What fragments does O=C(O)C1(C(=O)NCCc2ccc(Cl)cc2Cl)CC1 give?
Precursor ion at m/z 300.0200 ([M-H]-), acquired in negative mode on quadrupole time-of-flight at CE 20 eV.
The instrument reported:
Low abundance (≤ 5 %): 128.0347 [C5H6NO3-], 256.0305 [C12H12Cl2NO-]
Abundant (> 30 %): 84.0460 [C4H6NO-], 158.9772 [C7H5Cl2-], 300.0210 [C13H12Cl2NO3-]
Collision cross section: 168.9
